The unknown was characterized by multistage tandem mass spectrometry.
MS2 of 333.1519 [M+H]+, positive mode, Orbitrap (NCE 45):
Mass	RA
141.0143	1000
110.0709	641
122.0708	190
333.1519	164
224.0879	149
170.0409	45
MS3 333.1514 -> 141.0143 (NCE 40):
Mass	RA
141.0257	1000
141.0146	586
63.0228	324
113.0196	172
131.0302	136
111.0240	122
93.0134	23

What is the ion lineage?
C17H19F2N4O+ -(C10H16N4)-> C7H3F2O+
Top-ranked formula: C17H18F2N4O. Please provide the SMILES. Cc1cc(NC2CCN(C(=O)c3c(F)cccc3F)CC2)ncn1.
